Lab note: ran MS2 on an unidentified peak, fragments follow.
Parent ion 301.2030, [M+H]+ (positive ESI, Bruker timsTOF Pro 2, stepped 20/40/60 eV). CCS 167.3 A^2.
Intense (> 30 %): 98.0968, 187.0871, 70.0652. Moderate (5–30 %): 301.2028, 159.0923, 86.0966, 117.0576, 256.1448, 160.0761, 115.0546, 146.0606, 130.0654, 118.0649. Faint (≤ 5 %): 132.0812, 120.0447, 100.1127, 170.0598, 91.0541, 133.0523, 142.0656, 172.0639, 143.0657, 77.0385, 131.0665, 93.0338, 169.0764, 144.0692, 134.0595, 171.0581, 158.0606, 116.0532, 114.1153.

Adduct [M+H]+ -> M = 301.2030 - 1.0073 = 300.1957 Da
At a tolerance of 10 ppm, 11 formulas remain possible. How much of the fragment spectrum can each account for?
C14H25FN4O2 -1.4 ppm, 54%
C17H24N4O +2.4 ppm, 97%
C15H29N2O2P -3.1 ppm, 52%
C12H24F4N4 +6.7 ppm, 48%
C10H21FN10 +7.5 ppm, 58%
The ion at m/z 172.0639 discriminates the candidates: C17H24N4O gives C10H8N2O+, while C10H21FN10 offers no subformula.
Record: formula C17H24N4O; mass accuracy +2.4 ppm; RDBE 8; chosen by fragment support.
Identify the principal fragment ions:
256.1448 C15H18N3O+, loss of dimethylamine or ethylamine (C2H7N)
187.0871 C11H11N2O+, loss of C6H14N2
159.0923 C10H11N2+, loss of C7H14N2O
100.1127 C6H14N+, loss of C11H11N3O
98.0968 C6H12N+, loss of C11H13N3O
86.0966 C5H12N+, loss of C12H13N3O
70.0652 C4H8N+, loss of C13H17N3O
Substructure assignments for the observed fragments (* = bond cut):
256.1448 *C1(CNCc2ccnn2-c2ccccc2OC)CC1
187.0871 *Cc1ccnn1-c1ccccc1OC
159.0923 *Cc1ccnn1-c1ccccc1*
100.1127 *CC1(N(C)C)CC1
Taken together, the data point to COc1ccccc1-n1nccc1CNCC1(N(C)C)CC1 (C17H24N4O).
